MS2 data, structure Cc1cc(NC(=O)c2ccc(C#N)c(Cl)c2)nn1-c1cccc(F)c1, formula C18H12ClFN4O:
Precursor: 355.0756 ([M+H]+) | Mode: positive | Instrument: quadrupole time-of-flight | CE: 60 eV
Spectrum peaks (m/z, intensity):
**major (above 30% of base peak)** 135.9951 [C7H3ClN+], 160.0434 [C9H5FN2+]
**moderate (5-30%)** 100.0185 [C7H2N+], 107.0296, 133.0326, 134.0401, 148.0560
CCS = 190.4
